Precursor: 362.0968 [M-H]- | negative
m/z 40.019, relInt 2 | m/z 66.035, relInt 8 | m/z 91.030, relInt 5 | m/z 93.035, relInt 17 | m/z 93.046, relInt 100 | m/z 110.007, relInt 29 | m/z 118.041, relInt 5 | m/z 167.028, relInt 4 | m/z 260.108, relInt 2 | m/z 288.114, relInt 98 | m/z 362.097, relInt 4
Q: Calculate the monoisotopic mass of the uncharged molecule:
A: 363.1041
Q: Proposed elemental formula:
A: C20H17N3O2S
Q: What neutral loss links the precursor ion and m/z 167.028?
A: C13H9NO
Q: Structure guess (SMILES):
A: O=C(CSc1ccccn1)NN=Cc1cccc(Oc2ccccc2)c1
Q: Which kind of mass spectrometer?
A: Orbitrap ID-X, MSn scans merged into one pseudo-MS2
Q: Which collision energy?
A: NCE 20/30/40/60 merged
